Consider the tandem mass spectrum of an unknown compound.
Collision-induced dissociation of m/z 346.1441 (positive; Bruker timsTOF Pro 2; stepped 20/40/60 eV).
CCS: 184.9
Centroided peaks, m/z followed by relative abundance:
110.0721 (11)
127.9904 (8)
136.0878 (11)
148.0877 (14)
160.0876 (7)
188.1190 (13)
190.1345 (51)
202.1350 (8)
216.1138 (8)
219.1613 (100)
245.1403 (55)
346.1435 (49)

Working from [M+H]+: M = 346.1441 - 1.0073 = 345.1368 Da.
Formula: C17H20ClN5O, +3.4 ppm, RDBE 10 (one of 64 candidates at 10 ppm).
Taking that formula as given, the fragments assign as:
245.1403 C13H17N4O+, loss of C4H4ClN
219.1613 C12H19N4+, loss of C5H2ClNO
190.1345 C11H16N3+, loss of C6H5ClN2O
188.1190 C11H14N3+, loss of C6H7ClN2O
148.0877 C8H10N3+, loss of C9H11ClN2O
Give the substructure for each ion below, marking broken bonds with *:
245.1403 *C(=O)N1CC(c2nc(C3CC3)n[nH]2)C(C2CC2)C1
219.1613 *N1CC(c2nc(C3CC3)n[nH]2)C(C2CC2)C1
The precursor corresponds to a C17H20ClN5O species with structure O=C(c1cc(Cl)c[nH]1)N1CC(c2nc(C3CC3)n[nH]2)C(C2CC2)C1.
